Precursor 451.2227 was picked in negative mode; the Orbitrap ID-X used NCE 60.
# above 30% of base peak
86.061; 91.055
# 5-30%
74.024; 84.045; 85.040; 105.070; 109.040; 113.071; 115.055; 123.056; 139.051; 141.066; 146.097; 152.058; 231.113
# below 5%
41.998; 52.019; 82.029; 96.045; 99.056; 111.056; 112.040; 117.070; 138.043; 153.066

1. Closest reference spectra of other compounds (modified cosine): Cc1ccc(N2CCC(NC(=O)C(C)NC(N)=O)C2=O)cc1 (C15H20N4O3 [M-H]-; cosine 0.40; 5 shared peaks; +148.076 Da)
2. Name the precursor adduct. [M-H]-
3. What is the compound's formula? C26H32N2O5
4. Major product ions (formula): 91.055 C7H7-, 86.061 C4H8NO-, 74.024 C2H4NO2-
5. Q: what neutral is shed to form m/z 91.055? C19H24N2O5
6. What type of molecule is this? Peptoid-peptide hybrids
7. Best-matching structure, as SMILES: CCOC(=O)C(CCc1ccccc1)NC(C)C(=O)N(CC(=O)O)C1Cc2ccccc2C1
8. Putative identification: Delapril
